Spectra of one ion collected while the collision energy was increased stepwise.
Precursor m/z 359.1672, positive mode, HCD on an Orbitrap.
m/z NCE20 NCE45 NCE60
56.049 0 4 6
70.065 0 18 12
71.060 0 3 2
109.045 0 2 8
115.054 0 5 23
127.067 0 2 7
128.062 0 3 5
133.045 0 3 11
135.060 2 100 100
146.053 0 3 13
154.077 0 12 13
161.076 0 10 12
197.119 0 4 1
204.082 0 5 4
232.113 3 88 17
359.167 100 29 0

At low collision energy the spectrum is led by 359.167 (C19H21F2N4O+); at high energy, 135.060 (C9H8F+) takes over.
1. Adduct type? [M+H]+
2. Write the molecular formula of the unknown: C19H20F2N4O
3. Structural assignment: Cc1ncnc(N2CCN(C(=O)C3(c4ccc(F)cc4)CC3)CC2)c1F
